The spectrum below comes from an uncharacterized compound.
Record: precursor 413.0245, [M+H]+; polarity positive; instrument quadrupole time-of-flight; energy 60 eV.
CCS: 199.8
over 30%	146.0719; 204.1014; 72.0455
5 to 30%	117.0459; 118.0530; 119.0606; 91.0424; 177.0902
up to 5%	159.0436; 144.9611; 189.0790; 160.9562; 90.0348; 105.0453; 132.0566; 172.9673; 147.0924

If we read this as [M+H]+, the neutral should be 413.0245 - 1.0073 = 412.0172 Da.
Taking C16H14Cl2N4O3S from the 288 candidates at 10 ppm (+2.1 ppm error, RDBE 11).
The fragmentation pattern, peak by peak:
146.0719 C8H8N3+, loss of C8H7Cl2NO3S
144.9611 C6H3Cl2+, loss of C10H12N4O3S
119.0606 C7H7N2+, loss of C9H8Cl2N2O3S
118.0530 C7H6N2+, loss of C9H9Cl2N2O3S
91.0424 C6H5N+, loss of C10H10Cl2N3O3S
90.0348 C6H4N+, loss of C10H11Cl2N3O3S
Q: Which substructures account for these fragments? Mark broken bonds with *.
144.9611 *c1ccc(Cl)cc1Cl
91.0424 *Nc1ccc(*)cc1
90.0348 *Nc1ccc(*)cc1
Confirmed: CN(C)c1nnc(-c2ccc(NS(=O)(=O)c3ccc(Cl)cc3Cl)cc2)o1 (C16H14Cl2N4O3S).
